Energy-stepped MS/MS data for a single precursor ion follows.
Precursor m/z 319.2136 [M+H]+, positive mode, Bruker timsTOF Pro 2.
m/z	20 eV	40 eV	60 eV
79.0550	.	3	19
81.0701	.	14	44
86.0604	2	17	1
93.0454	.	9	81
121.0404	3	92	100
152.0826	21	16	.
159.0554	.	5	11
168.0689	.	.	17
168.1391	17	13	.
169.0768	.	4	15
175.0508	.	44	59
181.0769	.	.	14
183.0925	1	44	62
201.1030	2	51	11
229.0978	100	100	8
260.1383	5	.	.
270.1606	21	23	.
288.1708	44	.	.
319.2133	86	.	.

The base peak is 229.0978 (C13H13N2O2+) when the collision energy is low and 121.0404 (C6H5N2O+) when it is high.
- State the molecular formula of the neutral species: C17H26N4O2
- Annotation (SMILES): CNC(=O)c1cccnc1NC1CCCC(C(=O)NC(C)C)C1
